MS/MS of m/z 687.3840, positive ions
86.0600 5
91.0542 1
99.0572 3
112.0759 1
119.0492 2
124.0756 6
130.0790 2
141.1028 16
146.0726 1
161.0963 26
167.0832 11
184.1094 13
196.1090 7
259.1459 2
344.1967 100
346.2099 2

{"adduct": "[2M+H]+", "formula": "C19H25N3O3", "precursor_ion": "C38H51N6O6+", "fragments": "344.1967 C19H26N3O3+, 184.1094 C8H14N3O2+, 167.0832 C8H11N2O2+, 161.0963 C11H13O+, 141.1028 C7H13N2O+", "smiles": "N1(C(=O)NCC2CC2c2cccc(OC)c2)CC(N2CCCC2=O)C1", "instrument": "Bruker timsTOF Pro 2", "collision_energy": "stepped 20/40/60 eV", "ccs": "254.4"}
